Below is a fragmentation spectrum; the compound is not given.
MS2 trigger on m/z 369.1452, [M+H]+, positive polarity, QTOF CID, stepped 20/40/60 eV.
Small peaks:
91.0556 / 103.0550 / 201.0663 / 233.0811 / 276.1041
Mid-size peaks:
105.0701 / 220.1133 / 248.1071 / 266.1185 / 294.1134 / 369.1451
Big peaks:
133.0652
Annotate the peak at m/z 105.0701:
C8H9+
Proposed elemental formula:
C20H20N2O5
Translate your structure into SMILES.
O=C(O)CNC(=O)Cc1ccc(NC(=O)C2OCCc3ccccc32)cc1
